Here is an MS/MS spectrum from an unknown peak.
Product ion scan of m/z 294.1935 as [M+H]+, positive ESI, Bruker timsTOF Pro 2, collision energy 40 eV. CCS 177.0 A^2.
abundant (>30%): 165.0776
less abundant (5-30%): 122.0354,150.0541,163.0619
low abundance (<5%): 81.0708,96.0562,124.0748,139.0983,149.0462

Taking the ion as [M+H]+, the neutral mass is 294.1935 - 1.0073 = 293.1862 Da.
Note: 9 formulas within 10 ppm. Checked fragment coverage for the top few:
C12H28N3O3P -2.1 ppm, 78%
C14H23N5O2 +3.6 ppm, 100%
C14H31NOS2 +5.2 ppm, 87%
C9H24ClN9 +6.5 ppm, 93%
C13H27NO6 +8.1 ppm, 75%
Best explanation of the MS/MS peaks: C14H23N5O2 (+3.6 ppm, RDBE 6).
Formulas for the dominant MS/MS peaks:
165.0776 C7H9N4O+, loss of C7H15NO
163.0619 C7H7N4O+, loss of C7H17NO
139.0983 C6H11N4+, loss of C8H13NO2
124.0748 C7H10NO+, loss of C7H14N4O
122.0354 C5H4N3O+, loss of C9H20N2O
Each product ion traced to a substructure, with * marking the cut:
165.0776 *C(=O)Nc1cnc(N(C)C)nc1
163.0619 *C(=O)Nc1cnc(N(C)C)nc1
139.0983 *Nc1cnc(N(C)C)nc1
124.0748 *CC1(CNC(*)=O)CCC1
Correct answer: COCC1(CNC(=O)Nc2cnc(N(C)C)nc2)CCC1 with formula C14H23N5O2
